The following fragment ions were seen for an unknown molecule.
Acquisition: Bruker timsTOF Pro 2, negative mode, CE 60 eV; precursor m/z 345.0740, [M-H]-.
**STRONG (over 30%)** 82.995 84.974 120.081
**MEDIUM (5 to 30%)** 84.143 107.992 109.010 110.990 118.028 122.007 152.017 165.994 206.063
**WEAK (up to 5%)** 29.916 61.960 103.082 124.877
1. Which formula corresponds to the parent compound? C17H18N2O2S2
2. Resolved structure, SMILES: Cc1ccc(NC(=O)C2CSCN2C(=O)c2ccsc2)c(C)c1
3. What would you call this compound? N-(2,4-dimethylphenyl)-3-(thiophene-3-carbonyl)-1,3-thiazolidine-4-carboxamide
